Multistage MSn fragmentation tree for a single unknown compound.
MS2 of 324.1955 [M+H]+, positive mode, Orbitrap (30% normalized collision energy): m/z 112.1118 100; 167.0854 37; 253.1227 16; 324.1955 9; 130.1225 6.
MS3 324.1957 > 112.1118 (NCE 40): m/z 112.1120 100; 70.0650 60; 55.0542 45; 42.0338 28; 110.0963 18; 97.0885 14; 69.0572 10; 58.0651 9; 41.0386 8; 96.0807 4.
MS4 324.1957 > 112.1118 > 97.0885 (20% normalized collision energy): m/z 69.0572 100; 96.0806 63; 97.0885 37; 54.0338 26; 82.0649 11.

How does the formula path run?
C21H26NO2+ -(C14H12O2)-> C7H14N+ -(CH3)-> C6H11N+
Give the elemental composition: C21H25NO2. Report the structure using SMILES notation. CC(CN1CCCC1)OC(=O)C(c1ccccc1)c1ccccc1.
